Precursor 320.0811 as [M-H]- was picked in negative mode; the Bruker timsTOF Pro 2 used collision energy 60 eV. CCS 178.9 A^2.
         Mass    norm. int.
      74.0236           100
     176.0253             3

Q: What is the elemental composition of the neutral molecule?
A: C15H16ClN3O3
Q: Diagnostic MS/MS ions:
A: 74.0236 = glycinate
Q: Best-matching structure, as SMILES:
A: Cc1nn(-c2ccc(Cl)cc2)c(C)c1CC(=O)NCC(=O)O
